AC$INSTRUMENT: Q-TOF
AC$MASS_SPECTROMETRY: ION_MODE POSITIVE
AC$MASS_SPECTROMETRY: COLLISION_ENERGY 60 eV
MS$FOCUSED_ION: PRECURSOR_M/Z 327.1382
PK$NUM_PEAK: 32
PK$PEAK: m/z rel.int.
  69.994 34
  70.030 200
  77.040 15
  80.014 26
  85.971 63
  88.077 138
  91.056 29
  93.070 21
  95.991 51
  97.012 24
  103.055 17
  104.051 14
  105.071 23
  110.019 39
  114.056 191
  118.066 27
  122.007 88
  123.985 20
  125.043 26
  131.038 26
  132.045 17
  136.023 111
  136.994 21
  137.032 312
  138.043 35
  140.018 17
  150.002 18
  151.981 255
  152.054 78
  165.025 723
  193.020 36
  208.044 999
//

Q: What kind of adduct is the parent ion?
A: [M+H]+
Q: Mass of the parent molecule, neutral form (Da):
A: 326.1300
Q: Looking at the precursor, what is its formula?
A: C15H23N2O4S+
Q: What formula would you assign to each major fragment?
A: 208.044 C10H10NO2S+; 193.020 C9H7NO2S+; 152.054 C8H10NS+; 151.981 C6H2NO2S+; 122.007 C6H4NS+; 114.056 C5H8NO2+; 88.077 C4H10NO+; 70.030 C3H4NO+
Q: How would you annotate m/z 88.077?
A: C4H10NO+
Q: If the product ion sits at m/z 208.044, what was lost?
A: C5H13NO2
Q: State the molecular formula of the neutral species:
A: C15H22N2O4S
Q: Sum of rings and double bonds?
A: 6
Q: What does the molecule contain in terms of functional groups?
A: ester, methoxy, urea, morpholine, thiophene
Q: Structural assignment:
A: COC(=O)c1cc(C(C)(C)C)sc1NC(=O)N1CCOCC1
Q: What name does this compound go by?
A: methyl 5-tert-butyl-2-[(morpholine-4-carbonyl)amino]thiophene-3-carboxylate
